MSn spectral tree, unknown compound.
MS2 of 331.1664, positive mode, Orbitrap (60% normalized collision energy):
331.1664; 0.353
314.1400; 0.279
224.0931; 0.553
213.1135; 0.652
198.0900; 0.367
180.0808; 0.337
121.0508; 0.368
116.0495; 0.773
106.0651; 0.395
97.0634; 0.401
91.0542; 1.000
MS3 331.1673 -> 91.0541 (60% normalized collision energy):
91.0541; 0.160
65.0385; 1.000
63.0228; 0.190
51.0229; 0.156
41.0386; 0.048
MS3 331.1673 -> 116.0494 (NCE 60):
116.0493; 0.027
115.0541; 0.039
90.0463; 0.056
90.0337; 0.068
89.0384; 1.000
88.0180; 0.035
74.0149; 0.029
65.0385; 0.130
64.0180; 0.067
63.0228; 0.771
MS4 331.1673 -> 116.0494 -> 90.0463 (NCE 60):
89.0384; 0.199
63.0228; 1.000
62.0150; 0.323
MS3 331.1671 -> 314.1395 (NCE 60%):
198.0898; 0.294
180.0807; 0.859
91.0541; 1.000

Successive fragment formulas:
C19H19N6+ -(C12H12N6)-> C7H7+
C19H19N6+ -(H3N)-> C19H16N5+
1. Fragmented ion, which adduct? [M+H]+
2. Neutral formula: C19H18N6
3. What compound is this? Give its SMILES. Cc1ccccc1Nc1nc(Nc2ccccc2)nc2c1cnn2C
